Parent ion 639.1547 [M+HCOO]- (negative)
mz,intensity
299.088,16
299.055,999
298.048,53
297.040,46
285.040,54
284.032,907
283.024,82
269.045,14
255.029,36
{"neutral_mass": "594.1585", "candidate_formulas": "C33H19FN8O3 (+0.1 ppm), C24H22N10O9 (-1.1 ppm), C27H30O15 (-3.3 ppm); 450 CHNOPSFCl formulas within 5 ppm", "formula": "C27H30O15", "fragments": "299.055 C16H11O6-, 298.048 C16H10O6-, 285.040 C15H9O6-, 284.032 C15H8O6-, 283.024 C15H7O6-", "class": "Flavonoids", "smiles": "COc1cc(-c2cc(=O)c3c(O)cc(OC4OC(CO)C(O)C(O)C4OC4OCC(O)(CO)C4O)cc3o2)ccc1O", "name": "3'-Methoxyapiin", "reported_from": "Apium graveolens", "instrument": "Orbitrap ID-X", "collision_energy": "NCE 60%"}
